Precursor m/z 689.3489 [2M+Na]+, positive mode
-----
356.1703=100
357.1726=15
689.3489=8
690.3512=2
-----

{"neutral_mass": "333.1801", "formula": "C16H23N5O3", "precursor_ion": "C32H46N10NaO6+", "instrument": "Bruker timsTOF Pro 2", "collision_energy": "20/40/60 eV combined", "ccs": "260.7"}
